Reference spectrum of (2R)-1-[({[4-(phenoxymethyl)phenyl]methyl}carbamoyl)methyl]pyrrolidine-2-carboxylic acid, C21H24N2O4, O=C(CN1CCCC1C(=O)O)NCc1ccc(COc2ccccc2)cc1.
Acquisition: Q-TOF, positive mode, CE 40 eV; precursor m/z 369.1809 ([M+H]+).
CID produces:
Product m/z = 70.0652,82.0652,100.0758,104.0622,128.0711,197.0966,230.1415,323.1752
rel_int = 12,37,68,36,100,12,17,16
ion = C4H8N+,C5H8N+,C5H10NO+,C8H8+,C6H10NO2+,C14H13O+,-,C20H23N2O2+
